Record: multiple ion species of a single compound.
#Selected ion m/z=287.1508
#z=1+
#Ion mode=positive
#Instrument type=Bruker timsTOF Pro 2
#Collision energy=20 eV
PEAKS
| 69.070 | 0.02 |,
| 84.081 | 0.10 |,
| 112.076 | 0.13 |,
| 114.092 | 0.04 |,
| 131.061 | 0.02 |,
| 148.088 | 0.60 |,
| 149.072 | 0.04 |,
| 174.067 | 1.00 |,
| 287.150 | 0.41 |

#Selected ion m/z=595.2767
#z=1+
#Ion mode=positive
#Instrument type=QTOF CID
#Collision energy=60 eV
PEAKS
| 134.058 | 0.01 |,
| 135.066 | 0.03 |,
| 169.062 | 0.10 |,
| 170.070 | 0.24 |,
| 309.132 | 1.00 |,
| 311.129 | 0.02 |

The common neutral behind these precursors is 286.1435 from 287.1508 as [M+H]+; 286.1437 from 595.2767 as [2M+Na]+.
1. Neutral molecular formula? C15H18N4O2
2. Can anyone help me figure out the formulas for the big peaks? from the [2M+Na]+ precursor, 309.132 C15H18N4NaO2+; 170.070 C8H9N3Na+
3. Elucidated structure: CCc1cccnc1-c1noc(C2(C)CCCNC2=O)n1
4. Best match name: 3-[3-(3-ethylpyridin-2-yl)-1,2,4-oxadiazol-5-yl]-3-methylpiperidin-2-one
